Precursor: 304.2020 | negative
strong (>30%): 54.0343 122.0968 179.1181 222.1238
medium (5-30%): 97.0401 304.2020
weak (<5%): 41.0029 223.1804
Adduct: [M-H]-
Candidate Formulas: C12H28ClN7 (-0.6 ppm), C10H24FN9O (+1.6 ppm), C17H27N3O2 (-3.4 ppm), C15H26F3N3 (+4.6 ppm)
Formula: C17H27N3O2
Rdbe: 6
Smiles: CNc1cc(=O)n(C2CCCCC2)c(=O)n1C1CCCCC1
Instrument: Orbitrap ID-X
Collision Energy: NCE 45%
